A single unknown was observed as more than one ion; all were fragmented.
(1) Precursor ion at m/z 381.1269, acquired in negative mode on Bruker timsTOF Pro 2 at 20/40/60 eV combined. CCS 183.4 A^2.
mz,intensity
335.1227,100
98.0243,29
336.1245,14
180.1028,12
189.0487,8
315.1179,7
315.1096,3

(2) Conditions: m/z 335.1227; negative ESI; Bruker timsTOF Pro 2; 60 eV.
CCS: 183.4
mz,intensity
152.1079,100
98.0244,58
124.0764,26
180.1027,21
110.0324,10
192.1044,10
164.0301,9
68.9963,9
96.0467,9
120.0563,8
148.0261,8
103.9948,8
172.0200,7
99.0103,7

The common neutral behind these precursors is 336.1287 from 381.1269 as [M+HCOO]-; 336.1300 from 335.1227 as [M-H]-.
- Formula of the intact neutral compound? C14H19F3N2O4
- Give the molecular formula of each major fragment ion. from the [M+HCOO]- precursor, 335.1227 C14H18F3N2O4-; 180.1028 C10H14NO2-; 98.0243 C4H4NO2-
- Best-matching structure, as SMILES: C1(NC(=O)C2CC(=O)N(CC(F)(F)F)C2)CCC(C(=O)O)CC1
